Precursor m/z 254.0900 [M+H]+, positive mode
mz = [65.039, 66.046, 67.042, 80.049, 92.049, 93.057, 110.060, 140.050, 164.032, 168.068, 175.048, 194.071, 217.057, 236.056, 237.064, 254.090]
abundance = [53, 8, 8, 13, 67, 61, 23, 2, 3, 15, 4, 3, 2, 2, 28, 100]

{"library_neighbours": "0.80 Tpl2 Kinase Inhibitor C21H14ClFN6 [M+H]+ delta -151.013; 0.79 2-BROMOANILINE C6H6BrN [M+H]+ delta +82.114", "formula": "C12H10F3N3", "smiles": "FC(F)(F)c1ccnc(NCc2cccnc2)c1", "instrument": "Orbitrap ID-X, MSn scans merged into one pseudo-MS2", "collision_energy": "merged NCE 20/40/45/60"}
